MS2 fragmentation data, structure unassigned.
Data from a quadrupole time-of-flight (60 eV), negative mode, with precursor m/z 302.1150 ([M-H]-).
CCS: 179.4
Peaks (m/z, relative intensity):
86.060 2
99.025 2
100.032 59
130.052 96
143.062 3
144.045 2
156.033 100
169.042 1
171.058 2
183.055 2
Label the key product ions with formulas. 156.033 C9H4N2O-, 143.062 C9H7N2-, 130.052 C5H8NO3-. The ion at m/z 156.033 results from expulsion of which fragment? C6H12NO3. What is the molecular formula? C15H17N3O4. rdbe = 9. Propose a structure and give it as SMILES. Cn1nc(CC(=O)N2CCOCC2C(=O)O)c2ccccc21.
